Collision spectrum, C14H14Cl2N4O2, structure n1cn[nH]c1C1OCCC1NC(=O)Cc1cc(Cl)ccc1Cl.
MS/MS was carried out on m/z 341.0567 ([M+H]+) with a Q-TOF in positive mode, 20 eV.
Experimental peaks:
125.083 3
137.083 11
138.067 4
155.093 100
158.977 4
323.047 11
341.057 95
CCS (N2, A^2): 169.1
